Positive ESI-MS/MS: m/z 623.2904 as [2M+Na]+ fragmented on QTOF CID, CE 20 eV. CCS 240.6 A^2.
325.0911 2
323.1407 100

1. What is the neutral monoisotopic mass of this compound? 300.1508
2. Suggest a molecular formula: C14H24N2O3S
